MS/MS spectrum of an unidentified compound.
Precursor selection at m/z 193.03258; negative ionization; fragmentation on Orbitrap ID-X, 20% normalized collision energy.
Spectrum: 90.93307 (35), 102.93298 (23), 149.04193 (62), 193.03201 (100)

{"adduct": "[M-H]-", "neutral_mass": "194.0402", "precursor_ion": "C10H9O2S-", "formula": "C10H10O2S", "rdbe": "6", "groups": "carboxylic acid; thioether; benzene ring", "smiles": "Cc1ccc2c(c1)SC(C(=O)O)C2"}
